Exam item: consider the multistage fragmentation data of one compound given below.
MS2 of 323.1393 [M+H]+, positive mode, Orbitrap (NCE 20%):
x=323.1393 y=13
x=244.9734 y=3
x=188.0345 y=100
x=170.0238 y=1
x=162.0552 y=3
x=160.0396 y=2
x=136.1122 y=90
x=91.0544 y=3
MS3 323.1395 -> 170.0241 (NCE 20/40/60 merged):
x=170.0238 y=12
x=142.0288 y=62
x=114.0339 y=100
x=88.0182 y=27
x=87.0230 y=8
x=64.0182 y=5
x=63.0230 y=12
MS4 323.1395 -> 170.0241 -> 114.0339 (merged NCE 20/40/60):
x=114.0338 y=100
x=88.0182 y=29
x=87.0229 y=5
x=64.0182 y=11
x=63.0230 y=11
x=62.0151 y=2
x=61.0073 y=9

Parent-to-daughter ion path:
C19H19N2O3+ -(C9H15NO)-> C10H4NO2+ -(C2O2)-> C8H4N+
Empirical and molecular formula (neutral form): C19H18N2O3. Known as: TYRPHOSTIN AG 555. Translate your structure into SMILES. N#CC(=Cc1ccc(O)c(O)c1)C(=O)NCCCc1ccccc1.
